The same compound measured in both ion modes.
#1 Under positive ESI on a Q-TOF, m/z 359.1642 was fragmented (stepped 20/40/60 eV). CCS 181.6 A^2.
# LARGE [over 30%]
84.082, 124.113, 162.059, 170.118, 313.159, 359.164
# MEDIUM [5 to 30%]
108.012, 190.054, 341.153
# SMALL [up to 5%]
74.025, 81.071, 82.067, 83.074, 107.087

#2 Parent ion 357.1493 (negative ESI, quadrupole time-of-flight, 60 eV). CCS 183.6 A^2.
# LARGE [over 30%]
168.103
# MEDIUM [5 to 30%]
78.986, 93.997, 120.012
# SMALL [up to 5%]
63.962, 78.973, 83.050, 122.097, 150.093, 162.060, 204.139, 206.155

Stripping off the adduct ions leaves 358.1569 from 359.1642 as [M+H]+; 358.1566 from 357.1493 as [M-H]-.
Write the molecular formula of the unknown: C16H26N2O5S. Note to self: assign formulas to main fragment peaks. from the [M-H]- precursor, 168.103 C9H14NO2-, 122.097 C8H12N-, 120.012 C3H6NO2S-, 93.997 CH4NO2S-, 78.986 CH3O2S-. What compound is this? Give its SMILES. CS(=O)(=O)N1CCCC(C(=O)N2C(C(=O)O)CC3CCCCC32)C1.
